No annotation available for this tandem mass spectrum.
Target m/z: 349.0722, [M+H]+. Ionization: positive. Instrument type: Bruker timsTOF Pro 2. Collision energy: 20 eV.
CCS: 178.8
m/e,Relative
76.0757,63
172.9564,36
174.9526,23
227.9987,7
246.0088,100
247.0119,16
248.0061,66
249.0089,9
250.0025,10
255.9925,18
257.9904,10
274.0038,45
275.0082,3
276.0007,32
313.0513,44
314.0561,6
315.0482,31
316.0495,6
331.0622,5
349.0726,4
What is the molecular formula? C14H18Cl2N2O4
Inferred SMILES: CC(O)CNC(=O)C(NC(=O)c1cc(Cl)ccc1Cl)C(C)O
